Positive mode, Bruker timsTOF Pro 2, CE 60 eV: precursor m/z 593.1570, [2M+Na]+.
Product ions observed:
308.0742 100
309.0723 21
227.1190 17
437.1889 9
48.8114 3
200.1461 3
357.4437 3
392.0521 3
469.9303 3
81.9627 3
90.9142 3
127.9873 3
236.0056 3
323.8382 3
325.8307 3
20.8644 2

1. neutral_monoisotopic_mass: 285.0835
2. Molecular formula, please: C13H16FNO3S
3. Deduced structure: COc1c(F)cccc1S(=O)(=O)N1C2CCC1CC2
4. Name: 7-(3-fluoro-2-methoxybenzenesulfonyl)-7-azabicyclo[2.2.1]heptane
